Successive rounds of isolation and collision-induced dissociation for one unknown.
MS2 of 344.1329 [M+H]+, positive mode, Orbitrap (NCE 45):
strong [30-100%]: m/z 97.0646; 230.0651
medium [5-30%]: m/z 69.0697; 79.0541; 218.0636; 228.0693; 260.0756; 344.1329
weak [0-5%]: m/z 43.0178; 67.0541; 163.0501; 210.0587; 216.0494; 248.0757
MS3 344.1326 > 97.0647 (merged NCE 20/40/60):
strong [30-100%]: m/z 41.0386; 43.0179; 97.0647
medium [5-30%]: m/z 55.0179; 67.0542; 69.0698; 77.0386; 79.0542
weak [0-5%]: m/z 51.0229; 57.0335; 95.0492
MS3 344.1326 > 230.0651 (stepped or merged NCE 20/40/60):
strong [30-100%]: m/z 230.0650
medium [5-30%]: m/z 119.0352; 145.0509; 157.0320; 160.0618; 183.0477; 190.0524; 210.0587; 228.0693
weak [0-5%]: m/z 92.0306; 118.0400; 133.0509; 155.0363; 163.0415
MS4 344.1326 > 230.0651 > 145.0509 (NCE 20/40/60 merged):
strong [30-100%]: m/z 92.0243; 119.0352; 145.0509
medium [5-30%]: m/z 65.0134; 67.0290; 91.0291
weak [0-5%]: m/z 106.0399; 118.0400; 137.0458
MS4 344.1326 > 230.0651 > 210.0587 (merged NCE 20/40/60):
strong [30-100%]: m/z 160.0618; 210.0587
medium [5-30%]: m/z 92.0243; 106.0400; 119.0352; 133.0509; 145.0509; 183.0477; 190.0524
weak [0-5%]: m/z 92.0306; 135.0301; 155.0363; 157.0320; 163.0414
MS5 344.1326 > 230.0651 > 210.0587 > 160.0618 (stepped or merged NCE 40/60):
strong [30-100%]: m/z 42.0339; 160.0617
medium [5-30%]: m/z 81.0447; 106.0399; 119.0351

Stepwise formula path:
C14H17F3N5O2+ -(C8H8F3N5O)-> C6H9O+
C14H17F3N5O2+ -(C6H10O2)-> C8H7F3N5+ -(CH2F3N)-> C7H5N4+
C14H17F3N5O2+ -(C6H10O2)-> C8H7F3N5+ -(FH)-> C8H6F2N5+ -(CF2)-> C7H6N5+
Proposed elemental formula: C14H16F3N5O2
In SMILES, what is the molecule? FC(F)(F)c1nc(N2CCOC3(CCCOC3)C2)c2[nH]cnc2n1
